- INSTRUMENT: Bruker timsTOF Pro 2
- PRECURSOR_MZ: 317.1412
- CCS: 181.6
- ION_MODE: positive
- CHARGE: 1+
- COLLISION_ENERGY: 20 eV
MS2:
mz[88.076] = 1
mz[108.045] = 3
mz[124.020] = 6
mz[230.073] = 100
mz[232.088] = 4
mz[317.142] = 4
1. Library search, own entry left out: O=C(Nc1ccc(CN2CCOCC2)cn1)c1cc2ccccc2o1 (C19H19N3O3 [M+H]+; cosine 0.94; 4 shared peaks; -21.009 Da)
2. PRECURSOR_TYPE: [M+H]+
3. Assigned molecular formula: C16H17FN4O2
4. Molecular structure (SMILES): O=C(Nc1ccc(CN2CCOCC2)cn1)c1cncc(F)c1
